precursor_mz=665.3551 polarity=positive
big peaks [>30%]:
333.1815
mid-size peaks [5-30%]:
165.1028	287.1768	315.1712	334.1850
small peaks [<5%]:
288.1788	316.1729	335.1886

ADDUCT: [2M+H]+
FORMULA: C18H24N2O4
FRAGMENTS: 333.1815 C18H25N2O4+, 315.1712 C18H23N2O3+, 287.1768 C17H23N2O2+, 165.1028 C9H13N2O+
SMILES: CCNC(=O)c1ccc(NC(=O)CC2(C(=O)O)CCCCC2)cc1
INSTRUMENT: Bruker timsTOF Pro 2
COLLISION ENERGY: 40 eV
CCS: 251.1
